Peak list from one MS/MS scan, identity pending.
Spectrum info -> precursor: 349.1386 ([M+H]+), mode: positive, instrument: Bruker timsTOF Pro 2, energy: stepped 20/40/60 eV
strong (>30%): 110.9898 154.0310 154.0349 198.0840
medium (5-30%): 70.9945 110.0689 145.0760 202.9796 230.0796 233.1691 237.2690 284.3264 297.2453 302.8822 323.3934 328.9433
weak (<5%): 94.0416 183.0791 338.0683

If [M+H]+ is correct, the neutral compound is 349.1386 - 1.0073 = 348.1313 Da.
formula_candidates=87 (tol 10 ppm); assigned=C18H21FN2O2S; error=+1.6 ppm; rdbe=9
Annotated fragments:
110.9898 C5H3OS+, loss of C13H19FN2O
94.0416 C6H6O+, loss of C12H16FN2OS
The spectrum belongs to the C18H21FN2O2S compound CCN(C(=O)CN(C)C(=O)c1cccs1)C(C)c1ccc(F)cc1.
